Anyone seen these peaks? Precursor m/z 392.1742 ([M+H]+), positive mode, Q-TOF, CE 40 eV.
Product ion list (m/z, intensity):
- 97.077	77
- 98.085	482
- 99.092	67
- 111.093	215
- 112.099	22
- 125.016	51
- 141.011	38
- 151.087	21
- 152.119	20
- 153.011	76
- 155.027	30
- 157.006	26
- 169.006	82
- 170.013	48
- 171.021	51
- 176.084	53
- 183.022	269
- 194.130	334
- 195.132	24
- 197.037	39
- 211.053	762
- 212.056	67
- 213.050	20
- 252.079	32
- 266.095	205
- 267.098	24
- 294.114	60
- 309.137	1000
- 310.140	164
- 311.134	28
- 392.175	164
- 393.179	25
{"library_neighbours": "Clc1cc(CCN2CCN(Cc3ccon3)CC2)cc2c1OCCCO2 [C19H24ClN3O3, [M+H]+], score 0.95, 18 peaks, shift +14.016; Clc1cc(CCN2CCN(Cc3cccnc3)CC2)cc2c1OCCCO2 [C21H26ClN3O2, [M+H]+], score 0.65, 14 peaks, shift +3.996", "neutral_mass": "391.1663", "candidate_formulas": "C11H28ClFN7O3P (+1.4 ppm), C20H26ClN3O3 (+1.7 ppm), C16H19F2N9O (-2.9 ppm), C14H27ClN7O2P (+4.3 ppm); 102 CHNOPSFCl formulas within 10 ppm", "formula": "C20H26ClN3O3", "fragments": "309.137 C16H22ClN2O2+; 211.053 C11H12ClO2+; 194.130 C10H16N3O+; 183.022 C9H8ClO2+; 98.085 C5H10N2+", "smiles": "Cc1cc(CN2CCN(CCc3cc(Cl)c4c(c3)OCCCO4)CC2)no1"}
